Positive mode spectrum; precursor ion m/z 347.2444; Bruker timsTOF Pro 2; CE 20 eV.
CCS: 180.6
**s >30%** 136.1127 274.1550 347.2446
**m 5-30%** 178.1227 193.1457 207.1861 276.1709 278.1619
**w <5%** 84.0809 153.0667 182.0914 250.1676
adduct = [M+H]+
candidate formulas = C19H30N4O2 (+0.7 ppm), C9H28F2N10O2 (+1.9 ppm), C14H30F4N4O (+4.5 ppm), C14H28F2N8 (-9.8 ppm); 16 CHNOPSFCl formulas within 10 ppm
formula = C19H30N4O2
fragments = 276.1709 C15H22N3O2+, 274.1550 C15H20N3O2+, 136.1127 C9H14N+
groups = amide; tertiary amine; piperidine
smiles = Cc1cc(NC(=O)CCN2CCC3(CC2)CC3CN(C)C2CC2)no1
